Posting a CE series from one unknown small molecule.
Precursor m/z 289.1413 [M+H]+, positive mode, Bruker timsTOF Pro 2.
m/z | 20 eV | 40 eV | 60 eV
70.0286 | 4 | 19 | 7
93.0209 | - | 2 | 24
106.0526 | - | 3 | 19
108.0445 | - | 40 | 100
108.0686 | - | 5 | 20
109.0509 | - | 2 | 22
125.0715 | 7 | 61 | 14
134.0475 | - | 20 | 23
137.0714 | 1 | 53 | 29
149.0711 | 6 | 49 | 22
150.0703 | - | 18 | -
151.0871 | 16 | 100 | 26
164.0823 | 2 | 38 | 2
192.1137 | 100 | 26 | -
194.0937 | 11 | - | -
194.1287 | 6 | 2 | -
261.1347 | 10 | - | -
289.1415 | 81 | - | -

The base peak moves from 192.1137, C10H14N3O+, at the lowest energy to 108.0445, C6H6NO+, at the highest.
{"fragments": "194.0937 C9H12N3O2+; 192.1137 C10H14N3O+; 164.0823 C8H10N3O+; 151.0871 C8H11N2O+; 149.0711 C8H9N2O+; 137.0714 C7H9N2O+; 134.0475 C5H4N5+; 125.0715 C6H9N2O+", "formula": "C13H16N6O2", "smiles": "COc1ccnc(N2CCN(C(=O)c3c[nH]nn3)CC2)c1"}
